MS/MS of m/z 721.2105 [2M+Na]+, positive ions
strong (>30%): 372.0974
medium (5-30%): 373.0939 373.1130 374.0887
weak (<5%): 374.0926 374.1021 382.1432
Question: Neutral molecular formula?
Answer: C16H19N3O4S
Question: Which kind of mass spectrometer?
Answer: Bruker timsTOF Pro 2
Question: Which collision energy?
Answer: 20 eV
Question: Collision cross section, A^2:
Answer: 252.3
